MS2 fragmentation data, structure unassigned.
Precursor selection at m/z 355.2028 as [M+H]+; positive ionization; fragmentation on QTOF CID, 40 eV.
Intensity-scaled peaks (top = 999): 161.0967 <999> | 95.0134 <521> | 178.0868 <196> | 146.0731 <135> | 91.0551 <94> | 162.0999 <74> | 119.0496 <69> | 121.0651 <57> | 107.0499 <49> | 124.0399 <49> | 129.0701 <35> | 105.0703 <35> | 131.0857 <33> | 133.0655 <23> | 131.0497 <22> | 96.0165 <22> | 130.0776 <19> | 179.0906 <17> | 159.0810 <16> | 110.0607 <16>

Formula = C21H26N2O3
Smiles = COc1cccc2c1CCC(NC1CCN(C(=O)c3ccoc3)CC1)C2
